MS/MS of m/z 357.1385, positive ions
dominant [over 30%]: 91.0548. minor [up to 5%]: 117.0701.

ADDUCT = [M+H]+
NEUTRAL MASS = 356.1307
FORMULA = C18H20N4O2S
PRECURSOR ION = C18H21N4O2S+
FRAGMENTS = 91.0548 C7H7+
SMILES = CC(C)c1cccc(S(=O)(=O)Nc2cn(Cc3ccccc3)nn2)c1
INSTRUMENT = Bruker timsTOF Pro 2
COLLISION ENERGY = 60 eV
CCS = 259.4
